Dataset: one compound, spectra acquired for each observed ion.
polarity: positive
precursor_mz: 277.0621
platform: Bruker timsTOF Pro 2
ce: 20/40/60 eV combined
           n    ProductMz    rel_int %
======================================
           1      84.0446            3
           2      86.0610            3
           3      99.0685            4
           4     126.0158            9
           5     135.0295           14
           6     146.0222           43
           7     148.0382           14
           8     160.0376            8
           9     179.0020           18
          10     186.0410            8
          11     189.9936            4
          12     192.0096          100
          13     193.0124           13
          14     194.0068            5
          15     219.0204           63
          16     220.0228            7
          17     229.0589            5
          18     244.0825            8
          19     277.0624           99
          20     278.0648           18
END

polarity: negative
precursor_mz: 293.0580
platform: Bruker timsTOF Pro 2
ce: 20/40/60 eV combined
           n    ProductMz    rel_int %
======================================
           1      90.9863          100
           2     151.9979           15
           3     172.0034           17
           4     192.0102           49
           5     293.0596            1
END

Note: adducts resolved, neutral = 294.0654 from 277.0621 as [M+H-H2O]+, 294.0653 from 293.0580 as [M-H]-.
1. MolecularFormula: C11H13F3N2O2S
2. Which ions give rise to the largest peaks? from the [M+H-H2O]+ precursor, 219.0204 C8H6F3N2S+, 192.0096 C7H5F3NS+, 179.0020 C6H4F3NS+, 148.0382 C6H5F3N+, 146.0222 C6H3F3N+
3. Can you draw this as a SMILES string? CC(CO)NC(=O)CSc1ccc(C(F)(F)F)cn1
